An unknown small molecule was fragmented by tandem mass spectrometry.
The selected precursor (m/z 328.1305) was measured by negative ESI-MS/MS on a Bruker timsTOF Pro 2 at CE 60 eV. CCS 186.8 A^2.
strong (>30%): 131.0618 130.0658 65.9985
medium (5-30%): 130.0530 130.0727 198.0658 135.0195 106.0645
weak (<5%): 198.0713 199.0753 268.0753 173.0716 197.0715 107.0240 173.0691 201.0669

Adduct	[M-H]-
Formula	C17H19N3O4
Smiles	COC(=O)C1(NC(=O)c2cc(=O)n(-c3ccc(C)cc3)[nH]2)CCC1
